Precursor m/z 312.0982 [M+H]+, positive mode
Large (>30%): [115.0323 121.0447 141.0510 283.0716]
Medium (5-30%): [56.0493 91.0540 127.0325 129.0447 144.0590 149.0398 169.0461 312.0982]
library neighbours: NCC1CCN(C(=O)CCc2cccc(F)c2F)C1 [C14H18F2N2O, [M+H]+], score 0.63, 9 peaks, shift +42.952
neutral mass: 311.0904
formula: C14H15F2N3OS
smiles: NCCc1c[nH]c(=S)n1C1COc2c(F)cc(F)cc2C1
name: Etamicastat
instrument: Orbitrap ID-X
collision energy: NCE 20/30/60 merged
